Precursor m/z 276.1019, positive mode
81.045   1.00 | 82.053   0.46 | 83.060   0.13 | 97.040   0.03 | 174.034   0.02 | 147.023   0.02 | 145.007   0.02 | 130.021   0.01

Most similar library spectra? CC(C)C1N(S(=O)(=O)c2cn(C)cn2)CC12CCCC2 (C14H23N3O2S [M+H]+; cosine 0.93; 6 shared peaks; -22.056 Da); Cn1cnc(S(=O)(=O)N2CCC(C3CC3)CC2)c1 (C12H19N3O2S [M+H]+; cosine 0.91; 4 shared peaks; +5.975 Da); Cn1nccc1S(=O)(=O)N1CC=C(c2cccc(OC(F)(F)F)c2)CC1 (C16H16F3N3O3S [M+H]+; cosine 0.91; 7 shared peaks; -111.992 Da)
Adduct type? [M+H]+
Formula: C10H17N3O4S
Assign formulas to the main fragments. 83.060 C4H7N2+; 82.053 C4H6N2+; 81.045 C4H5N2+
Q: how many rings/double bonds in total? 4
Which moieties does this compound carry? carboxylic acid; sulfonamide; pyrazole
Which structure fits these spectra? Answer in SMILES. C(C)C(C)N(CC(=O)O)S(=O)(=O)c1ccnn1C
Instrument: Bruker timsTOF Pro 2
Which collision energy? 60 eV
CCS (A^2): 156.0
